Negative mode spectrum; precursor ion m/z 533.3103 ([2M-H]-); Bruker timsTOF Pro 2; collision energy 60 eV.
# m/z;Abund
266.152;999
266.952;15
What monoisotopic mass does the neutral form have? 267.1583
Composition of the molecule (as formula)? C13H21N3O3
Write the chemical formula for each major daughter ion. 266.152 C13H20N3O3-
Unsaturation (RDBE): 5
